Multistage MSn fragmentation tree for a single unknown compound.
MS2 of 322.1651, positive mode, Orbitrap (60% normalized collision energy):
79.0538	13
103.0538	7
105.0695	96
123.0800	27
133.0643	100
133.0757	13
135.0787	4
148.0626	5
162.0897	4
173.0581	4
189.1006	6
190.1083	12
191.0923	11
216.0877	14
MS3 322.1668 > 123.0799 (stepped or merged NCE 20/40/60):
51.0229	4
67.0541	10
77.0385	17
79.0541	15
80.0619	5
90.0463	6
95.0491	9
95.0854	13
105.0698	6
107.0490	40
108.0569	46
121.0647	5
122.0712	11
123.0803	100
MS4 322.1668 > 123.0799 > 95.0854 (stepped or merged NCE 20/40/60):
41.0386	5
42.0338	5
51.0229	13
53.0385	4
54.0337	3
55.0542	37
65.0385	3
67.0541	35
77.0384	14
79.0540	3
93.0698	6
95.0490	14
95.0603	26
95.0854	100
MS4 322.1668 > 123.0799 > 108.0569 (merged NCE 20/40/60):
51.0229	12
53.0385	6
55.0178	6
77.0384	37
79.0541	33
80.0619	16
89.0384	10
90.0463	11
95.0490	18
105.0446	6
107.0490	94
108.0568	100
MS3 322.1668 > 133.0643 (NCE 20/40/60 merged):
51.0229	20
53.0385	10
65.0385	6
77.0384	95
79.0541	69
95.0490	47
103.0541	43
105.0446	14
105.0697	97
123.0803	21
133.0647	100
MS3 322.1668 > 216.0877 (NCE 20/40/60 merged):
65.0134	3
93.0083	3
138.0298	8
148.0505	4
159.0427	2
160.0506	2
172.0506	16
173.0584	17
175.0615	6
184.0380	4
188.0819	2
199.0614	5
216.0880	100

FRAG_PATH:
C18H20N5O+ -(C9H11N5)-> C9H9O+
C18H20N5O+ -(C8H10)-> C10H10N5O+
PRECURSOR_TYPE:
[M+H]+
Based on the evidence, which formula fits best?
C18H19N5O
2D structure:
Cc1ccc(C)c(C(=O)Nc2cnc(-n3nc(C)cc3C)nc2)c1
